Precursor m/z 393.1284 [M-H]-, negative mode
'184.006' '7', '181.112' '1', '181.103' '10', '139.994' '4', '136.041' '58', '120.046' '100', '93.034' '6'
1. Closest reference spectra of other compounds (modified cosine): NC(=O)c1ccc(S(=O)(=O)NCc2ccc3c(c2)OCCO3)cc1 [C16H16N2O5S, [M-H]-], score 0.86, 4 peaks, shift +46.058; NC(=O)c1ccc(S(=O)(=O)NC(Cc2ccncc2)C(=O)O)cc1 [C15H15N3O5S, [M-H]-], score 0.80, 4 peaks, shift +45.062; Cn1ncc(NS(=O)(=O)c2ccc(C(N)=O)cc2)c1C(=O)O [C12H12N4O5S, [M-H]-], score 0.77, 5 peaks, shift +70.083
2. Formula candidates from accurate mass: C22H22N2O3S (+1.4 ppm), C13H19N10O3P (-5.7 ppm), C12H17F3N8O4 (+8.1 ppm); 154 CHNOPSFCl formulas within 10 ppm
3. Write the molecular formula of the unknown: C22H22N2O3S
4. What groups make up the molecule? amide; sulfonamide; benzene ring
5. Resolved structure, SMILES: CC(CNS(=O)(=O)c1ccc(C(N)=O)cc1)(c1ccccc1)c1ccccc1
6. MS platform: Bruker timsTOF Pro 2
7. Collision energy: 60 eV
8. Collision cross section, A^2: 199.1
